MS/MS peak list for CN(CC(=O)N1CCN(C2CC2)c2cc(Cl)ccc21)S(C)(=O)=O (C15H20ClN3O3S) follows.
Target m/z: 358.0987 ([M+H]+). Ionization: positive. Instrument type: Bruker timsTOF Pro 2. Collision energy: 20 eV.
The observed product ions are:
BEGIN PEAKS
122.027; 100
207.069; 3
208.077; 8
209.083; 4
221.084; 54
236.071; 7
279.114; 5
358.099; 75
END PEAKS
CCS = 170.8
